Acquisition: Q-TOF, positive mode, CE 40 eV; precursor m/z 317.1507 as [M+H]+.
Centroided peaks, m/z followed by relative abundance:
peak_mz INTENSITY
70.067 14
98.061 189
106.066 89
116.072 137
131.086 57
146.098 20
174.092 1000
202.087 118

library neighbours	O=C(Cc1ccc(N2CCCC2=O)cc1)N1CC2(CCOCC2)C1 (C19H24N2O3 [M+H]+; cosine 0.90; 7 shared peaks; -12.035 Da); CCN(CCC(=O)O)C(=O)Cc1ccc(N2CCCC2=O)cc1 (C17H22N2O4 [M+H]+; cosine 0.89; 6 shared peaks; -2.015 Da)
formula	C17H20N2O4
fragments	202.087 C12H12NO2+; 174.092 C11H12NO+; 131.086 C10H11+; 116.072 C5H10NO2+; 106.066 C7H8N+; 98.061 C5H8NO+
smiles	O=C(O)C1CCN(C(=O)Cc2ccc(N3CCCC3=O)cc2)C1
name	1-{2-[4-(2-oxopyrrolidin-1-yl)phenyl]acetyl}pyrrolidine-3-carboxylic acid
